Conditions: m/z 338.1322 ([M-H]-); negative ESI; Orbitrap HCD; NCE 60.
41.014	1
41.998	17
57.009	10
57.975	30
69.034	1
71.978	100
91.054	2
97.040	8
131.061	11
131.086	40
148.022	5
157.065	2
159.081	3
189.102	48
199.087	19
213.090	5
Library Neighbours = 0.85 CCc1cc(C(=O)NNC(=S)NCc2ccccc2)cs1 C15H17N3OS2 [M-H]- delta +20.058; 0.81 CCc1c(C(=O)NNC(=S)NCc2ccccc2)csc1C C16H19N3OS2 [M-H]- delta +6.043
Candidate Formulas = C21H22ClNO (+1.4 ppm), C13H23ClF5NO (+1.9 ppm), C11H17N9O4 (-2.6 ppm), C19H21N3OS (-3.1 ppm), C14H24F2NO4P (-4.8 ppm); 27 CHNOPSFCl formulas within 5 ppm
Formula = C19H21N3OS
Smiles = Cc1ccc(C2CC2C(=O)NNC(=S)NCc2ccccc2)cc1
Name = N-benzyl-2-{[2-(4-methylphenyl)cyclopropyl]carbonyl}hydrazinecarbothioamide
